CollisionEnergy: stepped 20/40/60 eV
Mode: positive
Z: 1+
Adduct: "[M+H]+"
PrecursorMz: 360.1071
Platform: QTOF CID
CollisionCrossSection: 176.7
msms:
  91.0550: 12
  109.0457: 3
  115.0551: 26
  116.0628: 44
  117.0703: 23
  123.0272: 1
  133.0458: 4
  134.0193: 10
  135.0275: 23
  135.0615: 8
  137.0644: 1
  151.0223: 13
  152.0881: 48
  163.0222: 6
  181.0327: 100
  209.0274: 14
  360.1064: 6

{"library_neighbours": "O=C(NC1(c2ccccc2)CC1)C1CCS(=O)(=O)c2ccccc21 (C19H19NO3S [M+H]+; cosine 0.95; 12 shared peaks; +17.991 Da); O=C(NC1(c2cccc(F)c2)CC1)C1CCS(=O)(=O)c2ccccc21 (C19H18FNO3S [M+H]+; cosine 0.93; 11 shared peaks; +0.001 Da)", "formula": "C19H18FNO3S", "fragments": "209.0274 C10H9O3S+; 152.0881 C9H11FN+; 117.0703 C9H9+", "smiles": "O=C(NC1(c2ccccc2F)CC1)C1CCS(=O)(=O)c2ccccc21", "name": "N-[1-(2-fluorophenyl)cyclopropyl]-1,1-dioxo-3,4-dihydro-2H-1lambda6-benzothiopyran-4-carboxamide"}
